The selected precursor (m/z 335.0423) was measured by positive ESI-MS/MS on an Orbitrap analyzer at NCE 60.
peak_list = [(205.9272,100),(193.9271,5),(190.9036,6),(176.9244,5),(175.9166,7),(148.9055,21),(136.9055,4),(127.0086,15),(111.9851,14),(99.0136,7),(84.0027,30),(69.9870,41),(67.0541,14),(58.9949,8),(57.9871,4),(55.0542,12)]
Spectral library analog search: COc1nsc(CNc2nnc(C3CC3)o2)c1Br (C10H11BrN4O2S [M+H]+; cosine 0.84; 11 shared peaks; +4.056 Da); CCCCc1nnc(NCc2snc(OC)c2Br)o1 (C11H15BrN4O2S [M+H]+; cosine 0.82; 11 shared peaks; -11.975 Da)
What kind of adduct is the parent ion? [M+H]+
Molecular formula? C12H19BrN2O2S
Annotation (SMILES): C1(CC(CO)CNCc2snc(OC)c2Br)CC1
